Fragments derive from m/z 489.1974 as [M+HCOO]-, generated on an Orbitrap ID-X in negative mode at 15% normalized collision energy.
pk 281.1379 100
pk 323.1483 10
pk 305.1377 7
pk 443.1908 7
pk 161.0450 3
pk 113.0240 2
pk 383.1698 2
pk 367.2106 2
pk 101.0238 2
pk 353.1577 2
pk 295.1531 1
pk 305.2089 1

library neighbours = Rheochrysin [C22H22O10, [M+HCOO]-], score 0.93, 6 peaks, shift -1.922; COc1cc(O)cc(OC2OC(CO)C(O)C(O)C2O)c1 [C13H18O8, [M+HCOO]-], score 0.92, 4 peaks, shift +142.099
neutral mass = 444.1995
formula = C21H32O10
class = Prenol lipids / Sesquiterpenoids
groups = ester, alcohol, glycoside
smiles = CC(C=CC1(O)C2(C)COC1(C)CC(O)C2)=CC(=O)OC1OC(CO)C(O)C(O)C1O
